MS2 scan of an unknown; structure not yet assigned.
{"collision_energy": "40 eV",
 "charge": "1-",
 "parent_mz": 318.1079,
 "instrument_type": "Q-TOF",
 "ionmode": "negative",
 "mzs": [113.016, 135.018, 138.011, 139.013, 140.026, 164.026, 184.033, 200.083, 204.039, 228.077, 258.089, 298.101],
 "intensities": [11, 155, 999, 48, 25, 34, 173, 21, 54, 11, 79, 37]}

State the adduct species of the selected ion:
[M-H]-
Assigned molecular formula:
C13H16F3N3O3
Please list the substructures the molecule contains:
amide; alcohol; imidazole; trifluoromethyl
Any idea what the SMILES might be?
O=C(NC1CC(O)C12CCOCC2)c1nc[nH]c1C(F)(F)F
